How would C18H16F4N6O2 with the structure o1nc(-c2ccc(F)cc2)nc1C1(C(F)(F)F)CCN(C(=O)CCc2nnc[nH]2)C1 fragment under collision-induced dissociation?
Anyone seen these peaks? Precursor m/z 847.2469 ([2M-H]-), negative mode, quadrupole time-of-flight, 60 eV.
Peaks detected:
122.036 | 100
139.062 | 13
165.078 | 53
271.050 | 18
Collision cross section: 264.6
